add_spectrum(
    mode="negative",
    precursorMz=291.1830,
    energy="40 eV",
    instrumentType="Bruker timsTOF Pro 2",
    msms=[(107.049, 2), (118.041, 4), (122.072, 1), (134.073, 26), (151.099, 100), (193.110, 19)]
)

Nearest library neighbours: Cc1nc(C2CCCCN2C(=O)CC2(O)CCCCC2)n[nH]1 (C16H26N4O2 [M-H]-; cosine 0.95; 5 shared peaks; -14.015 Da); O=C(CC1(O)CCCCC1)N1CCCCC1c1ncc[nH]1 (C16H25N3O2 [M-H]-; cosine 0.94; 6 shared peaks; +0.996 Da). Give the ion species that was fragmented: [M-H]-. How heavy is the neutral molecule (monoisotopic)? 292.1899. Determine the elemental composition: C15H24N4O2. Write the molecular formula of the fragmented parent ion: C15H23N4O2-. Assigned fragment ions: 193.110 C9H13N4O-; 151.099 C7H11N4-; 134.073 C7H8N3-; 118.041 C6H4N3-. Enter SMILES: O=C(CC1(O)CCCCC1)N1CCCCC1c1nc[nH]n1. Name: 2-(1-hydroxycyclohexyl)-1-[2-(1H-1,2,4-triazol-3-yl)piperidin-1-yl]ethan-1-one.
